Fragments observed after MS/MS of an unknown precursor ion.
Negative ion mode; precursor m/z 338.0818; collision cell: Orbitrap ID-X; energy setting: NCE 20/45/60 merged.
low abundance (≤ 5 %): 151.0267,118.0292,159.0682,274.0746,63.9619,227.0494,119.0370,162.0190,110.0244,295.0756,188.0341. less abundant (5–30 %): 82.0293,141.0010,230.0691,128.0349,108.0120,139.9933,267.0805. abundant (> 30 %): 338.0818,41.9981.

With [M-H]- as the ion type, we get M = 338.0818 + 1.0073 = 339.0891.
Exam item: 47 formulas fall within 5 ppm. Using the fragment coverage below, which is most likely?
C13H23FNO2PS2 -0.3 ppm, 88%
C14H17N3O5S +0.5 ppm, 100%
C12H19F2N3O2S2 +1.2 ppm, 100%
C11H18FN3O6S -2.8 ppm, 98%
C9H18ClN7O3S +3.1 ppm, 94%
Candidate C14H17N3O5S preferred (+0.5 ppm, RDBE 8); candidates such as C12H19F2N3O2S2 achieve the same coverage only with more heteroatom kinds.
Given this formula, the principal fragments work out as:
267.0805 C12H15N2O3S-, loss of C2HNO2
230.0691 C12H10N2O3-, loss of C2H6NO2S
141.0010 C6H5O2S-, loss of C8H11N3O3
118.0292 C7H4NO-, loss of C7H12N2O4S
108.0120 C2H6NO2S-, loss of C12H10N2O3
82.0293 C4H4NO-, loss of C10H12N2O4S
41.9981 CNO-, loss of C13H16N2O4S; cyanate
Matched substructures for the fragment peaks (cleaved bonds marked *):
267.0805 *CCC(*)NC(=O)c1ccc(S(=O)(=O)N(C)C)cc1
230.0691 *c1ccc(C(=O)NC2CCC(=O)NC2=O)cc1
141.0010 *c1ccc(S(*)(=O)=O)cc1
118.0292 *NC(=O)c1ccc(*)cc1
Conclusion: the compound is CN(C)S(=O)(=O)c1ccc(C(=O)NC2CCC(=O)NC2=O)cc1, formula C14H17N3O5S.
